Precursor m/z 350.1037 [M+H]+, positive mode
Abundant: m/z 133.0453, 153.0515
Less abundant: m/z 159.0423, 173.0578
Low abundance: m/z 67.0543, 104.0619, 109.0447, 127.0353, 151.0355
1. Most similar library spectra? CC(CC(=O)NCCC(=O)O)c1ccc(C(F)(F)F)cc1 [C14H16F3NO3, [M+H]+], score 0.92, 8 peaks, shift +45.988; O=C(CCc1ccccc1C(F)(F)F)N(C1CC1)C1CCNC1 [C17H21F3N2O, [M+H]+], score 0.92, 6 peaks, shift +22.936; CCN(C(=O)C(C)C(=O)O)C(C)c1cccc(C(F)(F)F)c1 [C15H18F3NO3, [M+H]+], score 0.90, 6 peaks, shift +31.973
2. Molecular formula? C15H18F3NO3S
3. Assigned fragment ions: 173.0578 C9H8F3+; 159.0423 C8H6F3+; 153.0515 C9H7F2+; 133.0453 C9H6F+; 127.0353 C7H5F2+; 109.0447 C7H6F+
4. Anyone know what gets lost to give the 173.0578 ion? C6H11NO3S
5. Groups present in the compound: amide, sulfone, benzene ring, trifluoromethyl
6. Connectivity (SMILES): O=C(CCc1cccc(C(F)(F)F)c1)NC1CCS(=O)(=O)CC1
7. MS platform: Bruker timsTOF Pro 2
8. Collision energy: 60 eV
9. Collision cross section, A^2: 174.8
